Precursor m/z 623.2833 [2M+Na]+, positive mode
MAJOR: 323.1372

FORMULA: C17H20N2O3
FRAGMENTS: 323.1372 C17H20N2NaO3+
INSTRUMENT: Bruker timsTOF Pro 2
COLLISION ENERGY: 20 eV
CCS: 226.1
